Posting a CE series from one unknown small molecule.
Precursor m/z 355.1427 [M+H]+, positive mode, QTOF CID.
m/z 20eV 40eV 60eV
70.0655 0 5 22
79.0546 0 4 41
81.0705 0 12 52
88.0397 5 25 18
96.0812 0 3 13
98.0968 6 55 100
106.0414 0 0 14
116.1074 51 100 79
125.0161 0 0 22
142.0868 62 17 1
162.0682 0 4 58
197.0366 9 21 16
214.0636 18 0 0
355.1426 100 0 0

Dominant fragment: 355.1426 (C17H24ClN2O4+) at low energy, 98.0968 (C6H12N+) at high energy.
FORMULA: C17H23ClN2O4
SMILES: O=C(NCCc1cc(Cl)c2c(c1)OCCO2)N1CCCC(CO)C1
